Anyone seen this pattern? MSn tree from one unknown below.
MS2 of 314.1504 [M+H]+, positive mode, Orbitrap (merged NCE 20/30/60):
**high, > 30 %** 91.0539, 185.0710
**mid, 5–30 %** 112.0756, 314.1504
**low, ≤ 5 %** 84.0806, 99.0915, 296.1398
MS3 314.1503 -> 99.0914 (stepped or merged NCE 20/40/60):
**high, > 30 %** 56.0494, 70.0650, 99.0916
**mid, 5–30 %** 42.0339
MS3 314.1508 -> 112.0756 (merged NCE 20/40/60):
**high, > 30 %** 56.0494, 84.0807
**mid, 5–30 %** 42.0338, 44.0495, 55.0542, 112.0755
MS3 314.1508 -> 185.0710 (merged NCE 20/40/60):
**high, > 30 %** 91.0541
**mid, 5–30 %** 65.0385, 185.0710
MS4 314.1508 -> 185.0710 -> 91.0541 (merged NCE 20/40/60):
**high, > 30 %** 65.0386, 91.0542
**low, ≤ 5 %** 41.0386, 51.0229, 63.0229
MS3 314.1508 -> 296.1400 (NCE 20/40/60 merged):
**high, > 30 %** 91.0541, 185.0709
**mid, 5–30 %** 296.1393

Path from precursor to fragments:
C17H20N3O3+ -(C11H10N2O2)-> C6H10NO+
C17H20N3O3+ -(C6H11NO2)-> C11H9N2O+ -(C4H2N2O)-> C7H7+
C17H20N3O3+ -(H2O)-> C17H18N3O2+
Proposed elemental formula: C17H19N3O3
Top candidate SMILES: O=C(O)C1CCCN(C(=O)c2cnn(Cc3ccccc3)c2)C1
